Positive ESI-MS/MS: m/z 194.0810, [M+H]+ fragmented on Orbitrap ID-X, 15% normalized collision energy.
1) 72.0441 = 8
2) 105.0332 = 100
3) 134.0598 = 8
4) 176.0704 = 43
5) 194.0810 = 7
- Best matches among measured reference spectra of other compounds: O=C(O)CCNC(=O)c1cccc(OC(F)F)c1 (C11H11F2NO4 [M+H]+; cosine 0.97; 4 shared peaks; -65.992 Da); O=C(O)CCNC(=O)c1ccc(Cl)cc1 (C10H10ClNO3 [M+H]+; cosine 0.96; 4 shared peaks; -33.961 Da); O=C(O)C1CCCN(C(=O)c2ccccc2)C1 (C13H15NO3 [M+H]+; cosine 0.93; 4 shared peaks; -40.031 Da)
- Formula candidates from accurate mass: C8H13F2NS (+0.2 ppm), C10H11NO3 (-0.9 ppm), C5H12ClN5O (+3.6 ppm)
- State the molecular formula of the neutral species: C10H11NO3
- Give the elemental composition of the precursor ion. C10H12NO3+
- What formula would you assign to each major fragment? 176.0704 C10H10NO2+, 105.0332 C7H5O+, 72.0441 C3H6NO+
- Class-specific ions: 105.0332 = benzoyl
- How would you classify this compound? Benzene and substituted derivatives
- Structure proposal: O=C(O)CCNC(=O)c1ccccc1
- Identity: Betamipron
